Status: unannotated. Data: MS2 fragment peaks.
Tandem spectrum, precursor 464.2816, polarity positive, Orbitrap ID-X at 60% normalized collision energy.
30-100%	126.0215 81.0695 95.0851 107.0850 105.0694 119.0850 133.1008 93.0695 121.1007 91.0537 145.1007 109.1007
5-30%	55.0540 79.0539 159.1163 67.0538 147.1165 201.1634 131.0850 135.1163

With [M+H-2H2O]+ as the ion type, we get M = 464.2816 + 35.0139 = 499.2955.
Filtering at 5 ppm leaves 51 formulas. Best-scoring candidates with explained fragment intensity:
C19H42FN7O5S +0.5 ppm, 100%
C20H46N5O5PS -0.5 ppm, 100%
C28H42N3O3P -1.9 ppm, 100%
C26H45NO6S -2.6 ppm, 100%
C24H39F2N5O4 -3.1 ppm, 100%
C28H42N3O3P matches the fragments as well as C26H45NO6S; still, the formula is C26H45NO6S (-2.6 ppm, RDBE 5).
MS2 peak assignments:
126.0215 C2H8NO3S+, loss of C24H34O
107.0850 C8H11+, loss of C18H31NO4S
105.0694 C8H9+, loss of C18H33NO4S
95.0851 C7H11+, loss of C19H31NO4S
81.0695 C6H9+, loss of C20H33NO4S
For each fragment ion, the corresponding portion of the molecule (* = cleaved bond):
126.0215 *NCCS(=O)(=O)O
How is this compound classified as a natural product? Terpenoids; Steroids
Organism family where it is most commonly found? Hominidae
Annotation: C12(C)CCC(O)CC1CC(O)C1C2CCC2(C)C(C(C)CCC(=O)NCCS(=O)(=O)O)CCC12, C26H45NO6S
